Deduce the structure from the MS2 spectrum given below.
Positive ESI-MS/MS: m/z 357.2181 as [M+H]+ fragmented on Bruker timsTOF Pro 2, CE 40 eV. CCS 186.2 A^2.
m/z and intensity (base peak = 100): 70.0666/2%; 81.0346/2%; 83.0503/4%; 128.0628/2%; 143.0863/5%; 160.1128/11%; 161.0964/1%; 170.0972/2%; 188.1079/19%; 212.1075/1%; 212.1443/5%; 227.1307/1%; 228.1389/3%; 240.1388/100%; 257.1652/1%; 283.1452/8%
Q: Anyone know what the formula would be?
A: C21H28N2O3
Q: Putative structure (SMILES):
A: C1(c2nc(-c3ccccc3)c(C(C)C)o2)CCCN1C(=O)CC(C)(C)O
